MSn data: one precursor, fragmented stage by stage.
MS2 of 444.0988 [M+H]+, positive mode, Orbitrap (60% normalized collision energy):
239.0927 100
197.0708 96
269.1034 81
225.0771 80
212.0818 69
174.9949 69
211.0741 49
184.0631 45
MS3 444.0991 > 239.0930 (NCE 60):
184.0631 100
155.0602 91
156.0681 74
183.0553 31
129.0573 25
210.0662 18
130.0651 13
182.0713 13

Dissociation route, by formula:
C21H20Cl2N5O2+ -(C8H9Cl2NO)-> C13H11N4O+
Formula: C21H19Cl2N5O2
Smiles: CC(Oc1ccc2[nH]nc(C=Cc3cnn(CCO)c3)c2c1)c1c(Cl)cncc1Cl
